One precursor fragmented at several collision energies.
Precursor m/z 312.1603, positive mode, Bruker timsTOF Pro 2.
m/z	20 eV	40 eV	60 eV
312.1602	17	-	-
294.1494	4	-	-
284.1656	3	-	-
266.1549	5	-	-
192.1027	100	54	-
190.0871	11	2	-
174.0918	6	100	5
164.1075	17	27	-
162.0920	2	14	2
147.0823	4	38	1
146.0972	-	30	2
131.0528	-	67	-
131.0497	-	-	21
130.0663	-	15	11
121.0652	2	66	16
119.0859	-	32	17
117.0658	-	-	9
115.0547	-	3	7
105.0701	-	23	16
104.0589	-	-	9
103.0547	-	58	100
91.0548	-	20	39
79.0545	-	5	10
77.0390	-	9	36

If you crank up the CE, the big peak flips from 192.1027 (C11H14NO2+) to 103.0547 (C8H7+).
Adduct: [M+H]+
Fragments: 192.1027 C11H14NO2+, 190.0871 C11H12NO2+, 174.0918 C11H12NO+, 164.1075 C10H14NO+, 162.0920 C10H12NO+, 147.0823 C10H11O+, 146.0972 C10H12N+, 131.0497 C9H7O+
Formula: C19H21NO3
Name: (2S)-2-hydroxy-1-(7-methyl-2,3,4,5-tetrahydro-1,4-benzoxazepin-4-yl)-3-phenylpropan-1-one
Smiles: Cc1ccc2c(c1)CN(C(=O)C(O)Cc1ccccc1)CCO2
